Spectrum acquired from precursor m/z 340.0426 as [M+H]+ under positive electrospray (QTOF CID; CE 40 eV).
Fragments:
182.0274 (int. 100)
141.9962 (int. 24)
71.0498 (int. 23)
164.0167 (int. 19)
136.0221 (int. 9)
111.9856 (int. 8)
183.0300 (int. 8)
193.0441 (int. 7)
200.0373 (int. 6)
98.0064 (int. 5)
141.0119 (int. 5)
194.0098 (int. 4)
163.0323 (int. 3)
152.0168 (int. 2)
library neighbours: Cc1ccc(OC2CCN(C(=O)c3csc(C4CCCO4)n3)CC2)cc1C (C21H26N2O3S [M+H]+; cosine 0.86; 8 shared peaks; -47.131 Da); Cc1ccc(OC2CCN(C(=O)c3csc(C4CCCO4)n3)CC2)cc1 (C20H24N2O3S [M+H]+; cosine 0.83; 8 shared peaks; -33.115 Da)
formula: C13H13N3O4S2
fragments: 182.0274 C8H8NO2S+, 141.9962 C5H4NO2S+, 71.0498 C4H7O+
smiles: O=C(O)c1csc(CNC(=O)c2csc(C3CCCO3)n2)n1
